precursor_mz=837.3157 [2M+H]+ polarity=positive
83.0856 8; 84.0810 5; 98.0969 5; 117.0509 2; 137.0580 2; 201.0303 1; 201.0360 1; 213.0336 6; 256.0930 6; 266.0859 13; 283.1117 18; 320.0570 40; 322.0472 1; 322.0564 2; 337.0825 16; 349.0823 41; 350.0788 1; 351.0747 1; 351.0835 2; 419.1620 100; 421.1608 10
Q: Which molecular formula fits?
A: C19H25F3N2O3S
Q: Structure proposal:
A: CC(NC(=O)c1ccc(S(=O)(=O)N2CCCCC2C)cc1)(C1CC1)C(F)(F)F
Q: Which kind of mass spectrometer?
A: Bruker timsTOF Pro 2
Q: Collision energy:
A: 60 eV
Q: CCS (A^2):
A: 283.4
